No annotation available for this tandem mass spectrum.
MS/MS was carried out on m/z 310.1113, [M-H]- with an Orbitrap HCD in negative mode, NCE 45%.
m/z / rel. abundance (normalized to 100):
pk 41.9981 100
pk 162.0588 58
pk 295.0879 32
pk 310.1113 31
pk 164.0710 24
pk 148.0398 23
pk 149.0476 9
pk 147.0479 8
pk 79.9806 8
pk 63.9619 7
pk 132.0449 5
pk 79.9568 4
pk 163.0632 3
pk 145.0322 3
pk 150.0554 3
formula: C15H21NO4S
smiles: COc1ccc(C(=O)NS(=O)(=O)C2CCCCC2)c(C)c1
